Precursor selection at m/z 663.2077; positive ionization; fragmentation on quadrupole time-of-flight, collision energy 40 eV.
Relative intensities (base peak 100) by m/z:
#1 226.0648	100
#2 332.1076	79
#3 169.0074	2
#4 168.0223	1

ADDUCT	[2M+H]+
NEUTRAL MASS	331.0991
FORMULA	C16H17N3O3S
PRECURSOR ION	C32H35N6O6S2+
RDBE	10
SMILES	CC(=O)Nc1nc(C(=O)N2Cc3ccccc3OCC2C)cs1
